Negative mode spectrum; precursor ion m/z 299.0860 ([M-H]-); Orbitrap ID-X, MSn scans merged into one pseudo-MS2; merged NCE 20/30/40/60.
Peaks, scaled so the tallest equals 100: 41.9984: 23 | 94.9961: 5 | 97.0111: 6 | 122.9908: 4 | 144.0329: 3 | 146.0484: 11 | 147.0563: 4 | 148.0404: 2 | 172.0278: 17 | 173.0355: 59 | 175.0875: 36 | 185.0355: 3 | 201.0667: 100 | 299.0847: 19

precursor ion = C16H15N2O2S-
diagnostic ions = 41.9984 = cyanate
formula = C16H16N2O2S
name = N-(1-ethyl-2-oxoindolin-5-yl)-2-(thiophen-2-yl)acetamide
smiles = CCN1C(=O)Cc2cc(NC(=O)Cc3cccs3)ccc21
